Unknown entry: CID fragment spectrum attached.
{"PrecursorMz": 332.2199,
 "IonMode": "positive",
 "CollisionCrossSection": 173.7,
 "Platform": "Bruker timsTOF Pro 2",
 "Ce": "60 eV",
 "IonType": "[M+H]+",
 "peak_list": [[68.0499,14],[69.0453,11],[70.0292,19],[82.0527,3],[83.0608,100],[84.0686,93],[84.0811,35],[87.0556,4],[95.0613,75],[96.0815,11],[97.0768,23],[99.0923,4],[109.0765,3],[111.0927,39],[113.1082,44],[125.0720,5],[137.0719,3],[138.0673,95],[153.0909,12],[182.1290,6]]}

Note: [M+H]+ assumed; M = 332.2199 - 1.0073 = 331.2126 Da.
Entry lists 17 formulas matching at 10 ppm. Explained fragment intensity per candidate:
C16H25N7O +1.7 ppm, 100%
C13H26FN7O2 -1.7 ppm, 100%
C14H30N5O2P -3.3 ppm, 100%
Fragment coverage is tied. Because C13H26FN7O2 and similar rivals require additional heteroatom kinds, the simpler C16H25N7O is chosen (+1.7 ppm; RDBE 8).
Going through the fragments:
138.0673 C6H8N3O+, loss of C10H18N4
113.1082 C6H13N2+, loss of C10H13N5O
95.0613 C5H7N2+, loss of C11H19N5O
84.0686 C4H8N2+, loss of C12H18N5O
83.0608 C4H7N2+, loss of C12H19N5O
Substructures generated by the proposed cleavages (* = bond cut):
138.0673 *C(=O)NCCn1cccn1
113.1082 *C1CN(*)CCN1CC
95.0613 *CCn1cccn1
The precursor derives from 4-ethyl-3-(1-methyl-1H-imidazol-2-yl)-N-[2-(1H-pyrazol-1-yl)ethyl]piperazine-1-carboxamide (C16H25N7O), SMILES CCN1CCN(C(=O)NCCn2cccn2)CC1c1nccn1C.
